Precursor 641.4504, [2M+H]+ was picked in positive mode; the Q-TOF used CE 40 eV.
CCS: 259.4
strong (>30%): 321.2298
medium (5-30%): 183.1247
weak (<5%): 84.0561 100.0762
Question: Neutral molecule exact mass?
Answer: 320.2212
Question: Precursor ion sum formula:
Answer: C34H57N8O4+
Question: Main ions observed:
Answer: 321.2298 C17H29N4O2+, 183.1247 C8H15N4O+
Question: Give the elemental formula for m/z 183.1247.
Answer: C8H15N4O+
Question: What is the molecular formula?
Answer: C17H28N4O2
Question: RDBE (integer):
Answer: 6
Question: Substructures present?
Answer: amide; methoxy; pyrrolidine
Question: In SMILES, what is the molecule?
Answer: C1(C)(C)CCC(C(=O)N2CC(OC)CC2c2nncn2C)CC1
